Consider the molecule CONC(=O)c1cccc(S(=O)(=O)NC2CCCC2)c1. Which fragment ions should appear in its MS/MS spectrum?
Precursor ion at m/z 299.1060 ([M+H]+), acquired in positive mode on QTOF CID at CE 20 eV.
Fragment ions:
peak 118.028 0.06 C7H4NO+, peak 150.056 0.28 C8H8NO2+, peak 181.993 0.02, peak 214.017 0.41 C8H8NO4S+, peak 231.044 1.00 C8H11N2O4S+, peak 233.041 0.05, peak 299.107 0.35 C13H19N2O4S+
CCS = 176.0
